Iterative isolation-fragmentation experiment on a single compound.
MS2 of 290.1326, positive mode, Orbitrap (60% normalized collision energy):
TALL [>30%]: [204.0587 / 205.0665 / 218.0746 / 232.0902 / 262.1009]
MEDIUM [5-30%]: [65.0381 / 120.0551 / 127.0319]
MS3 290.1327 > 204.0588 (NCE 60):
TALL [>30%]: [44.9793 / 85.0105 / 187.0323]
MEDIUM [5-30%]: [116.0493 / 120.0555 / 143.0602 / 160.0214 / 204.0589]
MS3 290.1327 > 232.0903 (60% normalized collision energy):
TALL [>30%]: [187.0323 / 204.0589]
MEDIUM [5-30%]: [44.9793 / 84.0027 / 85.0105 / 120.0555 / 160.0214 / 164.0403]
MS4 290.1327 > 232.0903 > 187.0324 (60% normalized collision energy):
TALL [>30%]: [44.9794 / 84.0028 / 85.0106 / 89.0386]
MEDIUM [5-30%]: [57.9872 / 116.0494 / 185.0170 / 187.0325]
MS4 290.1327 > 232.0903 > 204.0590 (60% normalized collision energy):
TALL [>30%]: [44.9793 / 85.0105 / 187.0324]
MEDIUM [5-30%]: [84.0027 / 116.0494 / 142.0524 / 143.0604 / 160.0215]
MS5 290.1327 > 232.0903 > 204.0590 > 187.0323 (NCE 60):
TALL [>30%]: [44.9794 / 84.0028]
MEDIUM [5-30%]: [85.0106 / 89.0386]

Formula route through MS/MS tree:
C15H20N3OS+ -(C5H10O)-> C10H10N3S+
C15H20N3OS+ -(C3H6O)-> C12H14N3S+ -(C2H7N)-> C10H7N2S+
C15H20N3OS+ -(C3H6O)-> C12H14N3S+ -(C2H4)-> C10H10N3S+ -(H3N)-> C10H7N2S+
Question: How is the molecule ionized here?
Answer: [M+H]+
Question: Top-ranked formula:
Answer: C15H19N3OS
Question: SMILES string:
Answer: CCNc1cc(-c2nc(C3CCOCC3)cs2)ccn1
